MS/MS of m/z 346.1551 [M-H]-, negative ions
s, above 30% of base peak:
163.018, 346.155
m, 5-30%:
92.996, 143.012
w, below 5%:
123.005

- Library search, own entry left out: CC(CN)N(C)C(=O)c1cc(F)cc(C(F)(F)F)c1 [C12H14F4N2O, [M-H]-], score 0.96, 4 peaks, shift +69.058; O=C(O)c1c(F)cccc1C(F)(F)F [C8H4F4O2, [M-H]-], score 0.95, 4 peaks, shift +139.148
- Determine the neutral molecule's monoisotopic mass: 347.1621
- what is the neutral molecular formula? C16H21F4N3O
- Can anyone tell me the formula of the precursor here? C16H20F4N3O-
- Annotated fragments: 163.018 C7H3F4-, 143.012 C7H2F3-, 123.005 C7HF2-
- Compound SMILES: CC(CNC(=O)c1ccc(F)c(C(F)(F)F)c1)N1CCN(C)CC1
- MS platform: Bruker timsTOF Pro 2
- Energy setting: 20/40/60 eV combined
- CCS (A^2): 181.6
